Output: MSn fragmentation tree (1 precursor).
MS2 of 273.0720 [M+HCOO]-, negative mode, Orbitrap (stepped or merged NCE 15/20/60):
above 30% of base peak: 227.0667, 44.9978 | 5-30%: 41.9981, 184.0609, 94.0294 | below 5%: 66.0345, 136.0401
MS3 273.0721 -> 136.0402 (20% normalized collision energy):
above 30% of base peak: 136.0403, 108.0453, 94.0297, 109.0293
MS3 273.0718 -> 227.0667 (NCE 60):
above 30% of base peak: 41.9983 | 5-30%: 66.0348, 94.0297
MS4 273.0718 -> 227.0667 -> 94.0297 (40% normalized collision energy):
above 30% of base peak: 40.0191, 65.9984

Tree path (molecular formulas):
C10H13N2O7- -(C3H7NO5)-> C7H6NO2-
C10H13N2O7- -(CH2O2)-> C9H11N2O5-
Formula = C9H12N2O5
Np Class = Carbohydrates; Nucleosides; Pyrimidine nucleos(t)ides
Smiles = O=c1ccn(C2CC(O)C(CO)O2)c(=O)[nH]1
Name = 2'-DEOXYURIDINE
